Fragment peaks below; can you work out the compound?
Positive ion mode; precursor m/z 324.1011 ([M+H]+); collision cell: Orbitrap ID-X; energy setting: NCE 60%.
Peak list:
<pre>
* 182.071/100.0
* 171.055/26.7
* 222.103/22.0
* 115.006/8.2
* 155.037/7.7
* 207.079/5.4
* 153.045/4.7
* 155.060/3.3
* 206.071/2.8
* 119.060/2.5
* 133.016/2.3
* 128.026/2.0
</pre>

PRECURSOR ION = C17H15ClN5+
FRAGMENTS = 222.103 C14H12N3+, 207.079 C13H9N3+, 182.071 C11H8N3+, 171.055 C7H10ClN3+, 155.060 C10H7N2+, 155.037 C7H8ClN2+, 153.045 C10H5N2+, 115.006 C4H4ClN2+
FORMULA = C17H14ClN5
GROUPS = aniline nitrogen; nitrile; benzene ring; pyridine; pyrazole; aryl chloride
SMILES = c1(Cl)cnn(CC2CN(c3cc(C#N)c4ccccc4n3)C2)c1
